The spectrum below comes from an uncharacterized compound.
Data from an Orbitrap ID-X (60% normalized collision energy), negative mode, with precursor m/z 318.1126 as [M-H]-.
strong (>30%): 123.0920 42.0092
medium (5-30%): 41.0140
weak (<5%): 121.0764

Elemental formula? C15H18ClN5O. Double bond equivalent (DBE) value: 9. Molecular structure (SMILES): O=C(NCc1nnnn1C1CCCCC1)c1ccccc1Cl.
